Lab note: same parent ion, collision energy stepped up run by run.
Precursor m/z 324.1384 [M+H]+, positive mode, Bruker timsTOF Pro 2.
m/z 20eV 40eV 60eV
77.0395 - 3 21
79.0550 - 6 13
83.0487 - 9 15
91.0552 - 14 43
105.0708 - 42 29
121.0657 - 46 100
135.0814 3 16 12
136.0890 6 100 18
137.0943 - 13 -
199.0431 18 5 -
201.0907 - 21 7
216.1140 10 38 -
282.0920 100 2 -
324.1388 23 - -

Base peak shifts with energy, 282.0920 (C12H16N3O3S+) first, then 121.0657 (C8H9O+) at the top of the ramp.
- what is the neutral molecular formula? C15H21N3O3S
- Candidate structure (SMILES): COc1ccc(S(=O)(=O)Nc2ccnn2C(C)C)c(C)c1C
